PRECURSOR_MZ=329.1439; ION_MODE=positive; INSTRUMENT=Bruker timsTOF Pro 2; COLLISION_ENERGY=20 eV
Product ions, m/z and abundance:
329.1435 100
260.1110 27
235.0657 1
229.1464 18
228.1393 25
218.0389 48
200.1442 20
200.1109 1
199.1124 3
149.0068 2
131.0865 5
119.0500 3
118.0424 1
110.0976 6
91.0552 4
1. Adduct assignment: [M+H]+
2. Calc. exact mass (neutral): 328.1358
3. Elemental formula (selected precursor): C17H21N4OS+
4. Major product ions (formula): 260.1110 C15H18NOS+; 228.1393 C15H18NO+; 218.0389 C10H8N3OS+
5. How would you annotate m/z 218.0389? C10H8N3OS+
6. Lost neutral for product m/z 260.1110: C2H3N3
7. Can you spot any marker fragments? 91.0552 = benzyl/tropylium
8. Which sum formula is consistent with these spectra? C17H20N4OS
9. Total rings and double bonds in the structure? 10
10. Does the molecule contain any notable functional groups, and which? amide, thioether, benzene ring, pyrrolidine
11. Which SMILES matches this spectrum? O=C(c1ccc(CSc2nnc[nH]2)cc1)N1CCCC1C1CC1
12. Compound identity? 3-({[4-(2-cyclopropylpyrrolidine-1-carbonyl)phenyl]methyl}sulfanyl)-4H-1,2,4-triazole
